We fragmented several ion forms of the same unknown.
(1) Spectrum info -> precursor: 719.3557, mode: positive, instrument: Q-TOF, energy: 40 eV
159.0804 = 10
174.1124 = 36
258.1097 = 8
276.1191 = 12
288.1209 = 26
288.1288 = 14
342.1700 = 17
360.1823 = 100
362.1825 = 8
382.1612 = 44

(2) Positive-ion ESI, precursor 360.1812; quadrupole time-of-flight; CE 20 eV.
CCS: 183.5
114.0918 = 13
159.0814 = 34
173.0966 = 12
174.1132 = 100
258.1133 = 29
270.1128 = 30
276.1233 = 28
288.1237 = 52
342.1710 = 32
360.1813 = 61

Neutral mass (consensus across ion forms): 359.1742 from 719.3557 as [2M+H]+; 359.1739 from 360.1812 as [M+H]+
- Which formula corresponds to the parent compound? C20H25NO5
- Determine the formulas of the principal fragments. from the [2M+H]+ precursor, 360.1823 C20H26NO5+; 342.1700 C20H24NO4+; 288.1209 C16H18NO4+; 174.1124 C8H16NO3+; 159.0804 C11H11O+
- Identify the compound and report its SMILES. Cc1cc2occ(CC(=O)N(CCC(=O)O)C3CCOCC3)c2cc1C
